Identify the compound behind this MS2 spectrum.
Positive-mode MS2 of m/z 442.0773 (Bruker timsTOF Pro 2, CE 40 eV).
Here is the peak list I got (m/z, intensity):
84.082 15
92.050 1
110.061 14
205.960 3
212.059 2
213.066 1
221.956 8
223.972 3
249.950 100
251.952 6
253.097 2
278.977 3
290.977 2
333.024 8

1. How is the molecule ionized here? [M+H]+
2. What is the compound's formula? C21H20BrN3O3
3. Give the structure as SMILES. Cc1ccc(OC2CCN(C(=O)c3c(O)cnc4c(Br)cccc34)CC2)nc1
